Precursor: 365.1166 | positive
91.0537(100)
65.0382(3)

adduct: [M+H]+
candidate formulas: C20H17ClN4O (+0.6 ppm), C12H23F2O8P (-1.5 ppm), C18H22ClN2O2P (-3.9 ppm); 66 CHNOPSFCl formulas within 5 ppm
formula: C20H17ClN4O
fragments: 91.0537 C7H7+
rdbe: 14
smiles: Cc1nn(Cc2ccccc2)c(=O)c2nn(-c3ccc(Cl)cc3)c(C)c12
name: 6-benzyl-2-(4-chlorophenyl)-3,4-dimethyl-2,6-dihydro-7H-pyrazolo[3,4-d]pyridazin-7-one
instrument: Orbitrap ID-X
collision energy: NCE 60
